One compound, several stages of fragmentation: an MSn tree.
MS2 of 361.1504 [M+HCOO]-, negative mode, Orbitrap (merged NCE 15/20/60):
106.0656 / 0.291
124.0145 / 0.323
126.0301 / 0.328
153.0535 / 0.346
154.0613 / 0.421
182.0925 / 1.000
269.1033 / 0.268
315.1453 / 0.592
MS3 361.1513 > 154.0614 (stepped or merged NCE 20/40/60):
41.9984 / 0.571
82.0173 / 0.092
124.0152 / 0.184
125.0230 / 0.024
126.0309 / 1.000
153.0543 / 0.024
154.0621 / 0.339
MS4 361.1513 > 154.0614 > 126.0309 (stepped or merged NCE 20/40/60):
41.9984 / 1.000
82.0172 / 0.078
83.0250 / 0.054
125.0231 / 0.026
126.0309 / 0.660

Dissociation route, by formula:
C17H21N4O5- -(C11H13NO3)-> C6H8N3O2- -(C2H4)-> C4H4N3O2-
1. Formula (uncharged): C16H20N4O3
2. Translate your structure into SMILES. N(C(=O)Nc1cnc(OCC)nc1OCC)c1ccccc1C
